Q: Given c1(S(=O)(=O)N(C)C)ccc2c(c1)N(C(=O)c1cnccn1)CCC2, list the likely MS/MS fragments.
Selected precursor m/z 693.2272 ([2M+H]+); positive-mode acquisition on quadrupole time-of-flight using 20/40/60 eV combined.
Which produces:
| Peak m/z | INTENSITY (%) |
| ----- | ----- |
| 132.082 | 16 |
| 211.083 | 4 |
| 238.100 | 4 |
| 347.117 | 100 |
